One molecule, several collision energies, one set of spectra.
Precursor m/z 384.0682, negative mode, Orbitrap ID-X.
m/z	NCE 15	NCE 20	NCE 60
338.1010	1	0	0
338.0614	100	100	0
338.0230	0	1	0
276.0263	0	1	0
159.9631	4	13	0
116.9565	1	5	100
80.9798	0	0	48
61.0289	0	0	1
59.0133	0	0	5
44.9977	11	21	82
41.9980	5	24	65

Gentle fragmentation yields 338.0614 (C16H17ClNO3S-) as the main ion, while stronger fragmentation makes 116.9565 (C4H2ClS-) the main ion.
{"adduct": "[M+HCOO]-", "fragments": "338.0614 C16H17ClNO3S-, 159.9631 C5H3ClNOS-, 116.9565 C4H2ClS-, 80.9798 C4HS-, 41.9980 CNO-", "formula": "C16H18ClNO3S", "smiles": "Cc1ccc(C(CNC(=O)c2ccc(Cl)s2)OCCO)cc1"}
